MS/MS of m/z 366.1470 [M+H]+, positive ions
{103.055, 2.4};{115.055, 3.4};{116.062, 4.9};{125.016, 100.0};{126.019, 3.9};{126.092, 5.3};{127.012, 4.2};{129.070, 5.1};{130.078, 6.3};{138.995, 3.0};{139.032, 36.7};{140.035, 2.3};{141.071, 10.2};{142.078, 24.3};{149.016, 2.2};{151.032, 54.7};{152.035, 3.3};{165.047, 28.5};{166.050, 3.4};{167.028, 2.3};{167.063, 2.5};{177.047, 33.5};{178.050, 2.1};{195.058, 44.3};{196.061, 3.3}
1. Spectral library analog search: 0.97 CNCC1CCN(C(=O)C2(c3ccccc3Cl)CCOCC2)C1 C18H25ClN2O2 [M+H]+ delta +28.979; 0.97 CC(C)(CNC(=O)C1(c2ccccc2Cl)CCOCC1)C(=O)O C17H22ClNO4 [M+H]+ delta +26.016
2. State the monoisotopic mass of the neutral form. 365.1394
3. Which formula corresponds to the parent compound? C19H24ClNO4
4. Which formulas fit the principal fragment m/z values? 195.058 C11H12ClO+, 151.032 C9H8Cl+, 125.016 C7H6Cl+
5. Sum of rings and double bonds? 8
6. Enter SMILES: O=C(O)C1CCC(NC(=O)C2(c3ccccc3Cl)CCOCC2)CC1
7. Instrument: Bruker timsTOF Pro 2
8. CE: 40 eV
9. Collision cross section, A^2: 177.8
